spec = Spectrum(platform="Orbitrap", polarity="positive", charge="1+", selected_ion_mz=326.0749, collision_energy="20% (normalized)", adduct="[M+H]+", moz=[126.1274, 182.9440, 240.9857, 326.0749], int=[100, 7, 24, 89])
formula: C15H20BrNO2
fragments: 240.9857 C10H10BrO2+, 182.9440 C7H4BrO+, 126.1274 C8H16N+
smiles: CC(CN1CCCCC1)OC(=O)c1ccccc1Br
